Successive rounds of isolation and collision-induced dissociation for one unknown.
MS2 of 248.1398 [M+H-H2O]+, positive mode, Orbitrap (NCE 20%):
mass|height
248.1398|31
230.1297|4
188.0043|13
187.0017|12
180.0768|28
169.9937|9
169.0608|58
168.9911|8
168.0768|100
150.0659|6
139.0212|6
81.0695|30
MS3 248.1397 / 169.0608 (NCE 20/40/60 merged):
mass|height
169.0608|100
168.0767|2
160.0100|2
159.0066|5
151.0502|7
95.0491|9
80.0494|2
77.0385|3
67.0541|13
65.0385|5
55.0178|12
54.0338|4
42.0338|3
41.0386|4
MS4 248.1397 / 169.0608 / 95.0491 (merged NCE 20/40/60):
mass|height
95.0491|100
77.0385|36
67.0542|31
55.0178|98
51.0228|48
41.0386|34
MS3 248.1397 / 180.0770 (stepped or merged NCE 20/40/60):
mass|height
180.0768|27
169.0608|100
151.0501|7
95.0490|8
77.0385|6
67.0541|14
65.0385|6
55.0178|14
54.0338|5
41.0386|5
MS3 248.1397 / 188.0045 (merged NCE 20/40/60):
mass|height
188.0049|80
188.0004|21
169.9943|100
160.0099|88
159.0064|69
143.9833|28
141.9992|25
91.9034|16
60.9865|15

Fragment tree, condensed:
C13H18N3O2+, minus C5H8 gives C8H10N3O2+
What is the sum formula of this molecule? C13H19N3O3
Candidate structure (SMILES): Cc1n[nH]c(=O)c(C(=O)NCC2CCCC2O)c1C
